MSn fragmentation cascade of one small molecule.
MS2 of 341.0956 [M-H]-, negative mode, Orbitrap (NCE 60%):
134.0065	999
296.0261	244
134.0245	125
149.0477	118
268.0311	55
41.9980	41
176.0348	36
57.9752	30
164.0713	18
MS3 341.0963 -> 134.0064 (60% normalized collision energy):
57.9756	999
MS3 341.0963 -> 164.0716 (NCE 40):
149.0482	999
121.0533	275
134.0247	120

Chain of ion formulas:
C18H17N2O3S- -(C11H13NO3)-> C7H4NS-
C18H17N2O3S- -(C9H7NOS)-> C9H10NO2-
Top-ranked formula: C18H18N2O3S. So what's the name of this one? N-[1-(3,4-dimethoxyphenyl)ethyl]-1,3-benzothiazole-6-carboxamide. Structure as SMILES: c1c(C(=O)NC(C)c2ccc(OC)c(OC)c2)ccc2ncsc12.
